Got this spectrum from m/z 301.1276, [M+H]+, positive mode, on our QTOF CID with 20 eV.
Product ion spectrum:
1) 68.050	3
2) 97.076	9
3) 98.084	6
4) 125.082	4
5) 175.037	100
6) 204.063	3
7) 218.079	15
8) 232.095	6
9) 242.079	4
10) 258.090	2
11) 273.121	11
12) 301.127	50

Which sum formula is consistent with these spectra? C13H15F3N4O. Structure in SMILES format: CN(Cc1ccc(OC(F)(F)F)cc1)Cc1cn(C)nn1.
